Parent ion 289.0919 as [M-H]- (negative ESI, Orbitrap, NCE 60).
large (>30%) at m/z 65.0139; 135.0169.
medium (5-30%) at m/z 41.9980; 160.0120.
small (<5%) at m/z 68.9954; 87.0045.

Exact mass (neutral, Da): 290.0991. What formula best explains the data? C11H13F3N4O2. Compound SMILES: NC(=O)C1CCCN(C(=O)c2cc(C(F)(F)F)[nH]n2)C1.
